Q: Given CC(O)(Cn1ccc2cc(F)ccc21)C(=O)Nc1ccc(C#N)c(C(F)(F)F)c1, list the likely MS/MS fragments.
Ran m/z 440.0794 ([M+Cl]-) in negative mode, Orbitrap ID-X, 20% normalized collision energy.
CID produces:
S (>30%) | 404.1007
M (5-30%) | 185.0329
